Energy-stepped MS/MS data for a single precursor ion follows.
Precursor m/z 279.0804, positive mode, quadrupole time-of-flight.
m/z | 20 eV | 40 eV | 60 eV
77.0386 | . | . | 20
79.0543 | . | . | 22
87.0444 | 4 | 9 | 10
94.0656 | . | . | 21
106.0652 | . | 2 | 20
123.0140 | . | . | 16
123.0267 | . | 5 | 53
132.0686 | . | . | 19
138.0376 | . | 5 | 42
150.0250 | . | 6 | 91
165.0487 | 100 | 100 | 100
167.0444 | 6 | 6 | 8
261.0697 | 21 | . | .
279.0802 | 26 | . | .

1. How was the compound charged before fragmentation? [M+H]+
2. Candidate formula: C13H14N2O3S
3. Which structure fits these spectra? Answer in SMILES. Cc1ccc2nc(NC(=O)CCCC(=O)O)sc2c1
